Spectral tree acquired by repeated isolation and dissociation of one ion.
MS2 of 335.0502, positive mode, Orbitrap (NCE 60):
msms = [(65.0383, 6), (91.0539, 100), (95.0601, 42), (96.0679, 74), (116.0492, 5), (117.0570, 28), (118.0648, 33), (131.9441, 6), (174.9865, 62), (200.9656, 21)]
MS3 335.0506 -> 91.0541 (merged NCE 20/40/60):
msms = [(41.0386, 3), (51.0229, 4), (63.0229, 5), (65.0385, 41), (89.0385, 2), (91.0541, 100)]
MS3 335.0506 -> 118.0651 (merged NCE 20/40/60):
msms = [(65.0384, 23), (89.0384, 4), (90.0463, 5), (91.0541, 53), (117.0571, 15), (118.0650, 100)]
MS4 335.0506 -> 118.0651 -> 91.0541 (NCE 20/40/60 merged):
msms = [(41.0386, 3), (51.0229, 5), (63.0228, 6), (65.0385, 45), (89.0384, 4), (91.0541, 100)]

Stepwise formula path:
C14H16BrN4O+ -(C7H9BrN4O)-> C7H7+
C14H16BrN4O+ -(C6H8BrN3O)-> C8H8N+ -(CHN)-> C7H7+
- Give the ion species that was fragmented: [M+H]+
- what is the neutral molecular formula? C14H15BrN4O
- Give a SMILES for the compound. c1(C)nn(C)c(C(=O)NN=Cc2ccccc2C)c1Br
